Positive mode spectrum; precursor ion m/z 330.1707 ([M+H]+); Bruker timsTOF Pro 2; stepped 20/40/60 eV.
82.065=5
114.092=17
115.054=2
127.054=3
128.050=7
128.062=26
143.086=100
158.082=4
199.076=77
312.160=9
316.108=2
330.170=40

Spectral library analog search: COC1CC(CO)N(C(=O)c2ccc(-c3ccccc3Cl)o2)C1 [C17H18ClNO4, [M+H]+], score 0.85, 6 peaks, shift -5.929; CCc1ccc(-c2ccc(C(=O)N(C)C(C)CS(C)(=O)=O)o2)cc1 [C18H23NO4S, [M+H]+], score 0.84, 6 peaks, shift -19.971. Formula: C19H23NO4. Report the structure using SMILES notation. CCc1ccc(-c2ccc(C(=O)N3CC(OC)CC3CO)o2)cc1.
